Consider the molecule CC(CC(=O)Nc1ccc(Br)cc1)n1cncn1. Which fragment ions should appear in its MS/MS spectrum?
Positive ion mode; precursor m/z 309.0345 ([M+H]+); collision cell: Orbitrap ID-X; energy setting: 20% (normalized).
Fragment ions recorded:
<m_z>70.0399 161.0836 170.9556 188.9661 197.9550 240.0022 309.0349</m_z>
<y>0.22 0.10 0.04 0.04 0.47 1.00 0.43</y>
